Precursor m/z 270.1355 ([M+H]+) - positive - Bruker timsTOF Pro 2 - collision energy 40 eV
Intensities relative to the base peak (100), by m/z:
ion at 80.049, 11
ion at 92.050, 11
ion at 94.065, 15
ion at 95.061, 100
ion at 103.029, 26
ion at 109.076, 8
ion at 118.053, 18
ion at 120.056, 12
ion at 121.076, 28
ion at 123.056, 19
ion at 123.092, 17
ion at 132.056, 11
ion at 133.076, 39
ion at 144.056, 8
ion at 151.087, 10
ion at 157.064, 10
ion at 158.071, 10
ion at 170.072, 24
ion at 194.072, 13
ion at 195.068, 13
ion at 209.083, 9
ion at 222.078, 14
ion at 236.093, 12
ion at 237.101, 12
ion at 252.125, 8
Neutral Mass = 269.1277
Precursor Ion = C14H16N5O+
Fragments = 133.076 C8H9N2+; 121.076 C7H9N2+; 95.061 C5H7N2+
Formula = C14H15N5O
Rdbe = 10
Groups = aniline nitrogen; nitrile; pyridine; pyrazole
Smiles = Cn1cc(C2OCCC2Nc2cc(C#N)ccn2)cn1
